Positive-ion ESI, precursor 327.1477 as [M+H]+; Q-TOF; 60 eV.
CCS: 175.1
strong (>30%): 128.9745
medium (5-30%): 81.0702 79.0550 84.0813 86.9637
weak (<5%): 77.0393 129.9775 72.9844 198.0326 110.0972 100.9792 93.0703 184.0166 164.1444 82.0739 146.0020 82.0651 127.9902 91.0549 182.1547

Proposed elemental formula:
C16H23ClN2O3
Identify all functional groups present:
amide, alcohol, tertiary amine, piperidine, furan, aryl chloride
Structural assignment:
O=C(NC1CCN(C2CCCCC2O)CC1)c1ccoc1Cl
